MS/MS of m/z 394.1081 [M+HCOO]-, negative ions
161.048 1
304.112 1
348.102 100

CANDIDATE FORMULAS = C14H13F2N7O2 (+0.1 ppm), C16H19N3O4S (+0.8 ppm), C24H15NO2 (-1.1 ppm), C15H24ClNO4S (-4.5 ppm), C17H20FN3S2 (+4.7 ppm); 46 CHNOPSFCl formulas within 5 ppm
FORMULA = C16H19N3O4S
PRECURSOR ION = C17H20N3O6S-
SMILES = c12cc(C(=O)O)ccc1N(S(=O)(=O)c1c(C)nn(CC)c1C)CC2
INSTRUMENT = Orbitrap ID-X
COLLISION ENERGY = NCE 15
